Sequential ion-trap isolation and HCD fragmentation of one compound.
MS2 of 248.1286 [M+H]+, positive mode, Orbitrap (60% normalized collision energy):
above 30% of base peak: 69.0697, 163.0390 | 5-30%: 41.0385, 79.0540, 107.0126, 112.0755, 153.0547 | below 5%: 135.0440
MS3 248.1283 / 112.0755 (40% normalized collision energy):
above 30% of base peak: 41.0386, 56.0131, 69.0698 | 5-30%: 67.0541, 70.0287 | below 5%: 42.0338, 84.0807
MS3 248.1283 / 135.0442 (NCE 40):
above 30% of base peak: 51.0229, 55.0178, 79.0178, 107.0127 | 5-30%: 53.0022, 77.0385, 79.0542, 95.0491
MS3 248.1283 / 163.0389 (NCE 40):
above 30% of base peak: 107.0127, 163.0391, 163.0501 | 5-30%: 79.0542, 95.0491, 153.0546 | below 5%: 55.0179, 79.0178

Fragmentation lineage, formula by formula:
C14H18NO3+, minus C8H8O2 gives C6H10NO+
C14H18NO3+, minus C6H11NO gives C8H7O2+
C14H18NO3+, minus C5H11N gives C9H7O3+
Q: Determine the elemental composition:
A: C14H17NO3
Q: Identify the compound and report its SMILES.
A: c12cc(C(=O)N3CCCCC3)ccc1OCCO2
